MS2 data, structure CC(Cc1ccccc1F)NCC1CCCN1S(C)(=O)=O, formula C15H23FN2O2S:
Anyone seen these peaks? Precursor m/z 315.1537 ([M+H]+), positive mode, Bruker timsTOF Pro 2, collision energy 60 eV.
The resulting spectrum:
       MZ Abundance
 109.0451      1000
  84.0813       201
  83.0298       107
